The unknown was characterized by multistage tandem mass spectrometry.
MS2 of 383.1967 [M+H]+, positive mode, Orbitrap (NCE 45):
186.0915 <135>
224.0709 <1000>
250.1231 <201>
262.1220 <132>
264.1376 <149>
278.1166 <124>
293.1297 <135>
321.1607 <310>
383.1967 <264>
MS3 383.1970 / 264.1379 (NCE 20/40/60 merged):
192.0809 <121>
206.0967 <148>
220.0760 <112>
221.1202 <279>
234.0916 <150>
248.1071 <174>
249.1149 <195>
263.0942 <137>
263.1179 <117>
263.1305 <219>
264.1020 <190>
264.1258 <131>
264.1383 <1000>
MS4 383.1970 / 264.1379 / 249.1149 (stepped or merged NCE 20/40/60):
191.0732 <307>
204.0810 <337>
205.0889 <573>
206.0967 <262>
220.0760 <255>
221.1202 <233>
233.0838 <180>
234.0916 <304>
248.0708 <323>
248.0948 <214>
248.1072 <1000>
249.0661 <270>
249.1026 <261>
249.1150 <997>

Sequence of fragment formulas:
C22H27N2O4+, minus C4H9NO3 gives C18H18NO+, minus CH3 gives C17H15NO+
Q: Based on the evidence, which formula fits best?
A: C22H26N2O4
Q: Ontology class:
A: Alkaloids and derivatives > Corynanthean-type alkaloids
Q: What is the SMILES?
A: CC=C1CN2CCC34C(=Nc5ccc(OC)cc53)C2CC1C4(CO)C(=O)OC
Q: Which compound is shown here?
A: Nerbobscurine
